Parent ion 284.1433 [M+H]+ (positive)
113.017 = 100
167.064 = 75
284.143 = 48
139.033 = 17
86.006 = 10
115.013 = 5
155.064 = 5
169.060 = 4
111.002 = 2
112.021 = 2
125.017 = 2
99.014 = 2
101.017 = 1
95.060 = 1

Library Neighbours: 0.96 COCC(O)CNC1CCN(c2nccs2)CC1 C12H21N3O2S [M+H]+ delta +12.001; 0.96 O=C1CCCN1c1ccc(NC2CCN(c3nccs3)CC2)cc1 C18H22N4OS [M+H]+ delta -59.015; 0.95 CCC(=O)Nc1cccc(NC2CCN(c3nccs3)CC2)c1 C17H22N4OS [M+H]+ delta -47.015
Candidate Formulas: C13H18F5N (+0.3 ppm), C13H21N3O2S (+2.0 ppm), C12H26ClNO2S (-4.4 ppm), C15H22ClNO2 (+7.5 ppm); 20 CHNOPSFCl formulas within 10 ppm
Formula: C13H21N3O2S
Fragments: 167.064 C8H11N2S+; 155.064 C7H11N2S+; 139.033 C6H7N2S+; 113.017 C4H5N2S+; 86.006 C3H4NS+
Smiles: OCC1(NC2CCN(c3nccs3)CC2)CCOC1
Name: (3-{[1-(1,3-thiazol-2-yl)piperidin-4-yl]amino}oxolan-3-yl)methanol
Instrument: Bruker timsTOF Pro 2
Collision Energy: stepped 20/40/60 eV
Ccs: 161.0
